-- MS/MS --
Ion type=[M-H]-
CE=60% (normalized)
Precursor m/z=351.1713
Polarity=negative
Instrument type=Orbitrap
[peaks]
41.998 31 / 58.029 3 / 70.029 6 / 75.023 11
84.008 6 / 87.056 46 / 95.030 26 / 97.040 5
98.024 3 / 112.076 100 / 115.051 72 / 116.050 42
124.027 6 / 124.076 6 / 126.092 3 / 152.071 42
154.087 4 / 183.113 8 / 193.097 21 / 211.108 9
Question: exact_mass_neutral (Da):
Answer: 352.1798
Question: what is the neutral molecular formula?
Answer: C18H25FN2O4
Question: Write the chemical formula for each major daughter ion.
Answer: 152.071 C8H10NO2-, 116.050 C8H6N-, 115.051 C4H7N2O2-, 112.076 C6H10NO-, 87.056 C3H7N2O-
Question: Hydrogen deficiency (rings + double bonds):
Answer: 7
Question: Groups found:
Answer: amide; alcohol; benzene ring; aryl fluoride
Question: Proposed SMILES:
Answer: CC(O)C(NC(=O)C1CCCC1)C(=O)NCC(O)c1ccccc1F
